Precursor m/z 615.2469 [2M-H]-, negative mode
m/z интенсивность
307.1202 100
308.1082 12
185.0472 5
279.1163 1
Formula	C17H16N4O2
Fragments	307.1202 C17H15N4O2-; 185.0472 C9H5N4O-
Smiles	COCc1cccc(C(=O)Nc2cccc(-c3nnc[nH]3)c2)c1
Instrument	Bruker timsTOF Pro 2
Collision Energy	20/40/60 eV combined
Ccs	248.4
